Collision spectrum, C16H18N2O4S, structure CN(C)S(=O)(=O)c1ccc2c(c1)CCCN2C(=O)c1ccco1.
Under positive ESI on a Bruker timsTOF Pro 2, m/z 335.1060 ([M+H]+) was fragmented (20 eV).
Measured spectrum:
95.013 3 C5H3O2+
132.081 4 C9H10N+
196.043 3 C9H10NO2S+
226.086 48 C14H12NO2+
227.094 29 C14H13NO2+
242.081 26
290.048 50 C14H12NO4S+
335.106 100 C16H19N2O4S+
